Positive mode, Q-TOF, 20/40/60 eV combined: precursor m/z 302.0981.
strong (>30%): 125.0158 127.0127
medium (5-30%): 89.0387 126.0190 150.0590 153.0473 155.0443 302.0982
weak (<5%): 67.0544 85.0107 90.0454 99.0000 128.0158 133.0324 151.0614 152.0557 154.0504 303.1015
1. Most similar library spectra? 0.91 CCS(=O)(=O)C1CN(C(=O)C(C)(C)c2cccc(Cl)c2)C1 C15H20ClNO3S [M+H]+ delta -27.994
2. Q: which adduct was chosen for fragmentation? [M+H]+
3. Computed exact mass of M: 301.0903
4. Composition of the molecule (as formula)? C14H20ClNO2S
5. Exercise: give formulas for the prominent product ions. 153.0473 C9H10Cl+, 150.0590 C5H12NO2S+, 133.0324 C5H9O2S+, 125.0158 C7H6Cl+, 89.0387 C7H5+
6. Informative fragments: 125.0158 = chlorobenzyl
7. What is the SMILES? CC(Cc1ccc(Cl)cc1)NCC1CCCS1(=O)=O
8. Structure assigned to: 2-({[1-(4-chlorophenyl)propan-2-yl]amino}methyl)-1lambda6-thiolane-1,1-dione
